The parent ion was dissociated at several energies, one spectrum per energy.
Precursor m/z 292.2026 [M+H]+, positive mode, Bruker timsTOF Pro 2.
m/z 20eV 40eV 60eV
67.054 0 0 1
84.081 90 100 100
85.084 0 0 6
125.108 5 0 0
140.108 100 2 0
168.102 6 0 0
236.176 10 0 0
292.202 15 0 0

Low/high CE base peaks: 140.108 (C8H14NO+) / 84.081 (C5H10N+).
Key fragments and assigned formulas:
140.108 C8H14NO+, 84.081 C5H10N+
Which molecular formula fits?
C16H25N3O2
What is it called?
1-[2-(3-cyclohexyl-1,2,4-oxadiazol-5-yl)piperidin-1-yl]propan-1-one
Proposed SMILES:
C1CCCC(c2noc(C3CCCCN3C(=O)CC)n2)C1
